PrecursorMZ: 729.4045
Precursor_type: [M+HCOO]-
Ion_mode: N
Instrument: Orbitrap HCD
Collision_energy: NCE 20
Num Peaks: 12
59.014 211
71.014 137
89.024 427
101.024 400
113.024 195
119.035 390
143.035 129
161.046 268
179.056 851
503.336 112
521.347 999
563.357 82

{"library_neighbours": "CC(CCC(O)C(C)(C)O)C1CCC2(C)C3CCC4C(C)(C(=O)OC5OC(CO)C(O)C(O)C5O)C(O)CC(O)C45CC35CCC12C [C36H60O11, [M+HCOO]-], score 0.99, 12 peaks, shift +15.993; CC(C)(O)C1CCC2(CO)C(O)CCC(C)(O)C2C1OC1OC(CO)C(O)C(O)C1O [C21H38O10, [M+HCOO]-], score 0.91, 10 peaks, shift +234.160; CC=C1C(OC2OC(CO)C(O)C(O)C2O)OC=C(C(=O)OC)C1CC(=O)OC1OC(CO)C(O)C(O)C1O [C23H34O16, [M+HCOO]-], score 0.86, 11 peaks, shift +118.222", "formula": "C36H60O12", "smiles": "CC(CC(O)C(O)C(C)(C)O)C1CCC2(C)C3CCC4C(C)(C(=O)OC5OC(CO)C(O)C(O)C5O)C(O)CC(O)C45CC35CCC12C"}
